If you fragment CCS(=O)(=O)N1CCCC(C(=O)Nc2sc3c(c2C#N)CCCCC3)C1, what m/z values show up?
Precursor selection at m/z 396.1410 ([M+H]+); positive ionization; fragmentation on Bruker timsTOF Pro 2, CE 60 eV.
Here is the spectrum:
strong (>30%): 84.081
medium (5-30%): 82.065 83.073 112.112 122.027 176.074
weak (<5%): 138.025 192.071
Ion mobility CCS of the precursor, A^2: 193.0
